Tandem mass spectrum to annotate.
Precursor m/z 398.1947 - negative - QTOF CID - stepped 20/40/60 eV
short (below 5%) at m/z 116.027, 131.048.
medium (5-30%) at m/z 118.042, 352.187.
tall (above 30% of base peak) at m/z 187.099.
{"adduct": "[M+HCOO]-", "formula": "C18H23N7O", "groups": "aniline nitrogen; nitrile; urea; pyridine; piperazine; pyrazole", "smiles": "Cc1c(C(C)NC(=O)N2CCN(c3ccc(C#N)cn3)CC2)cnn1C"}
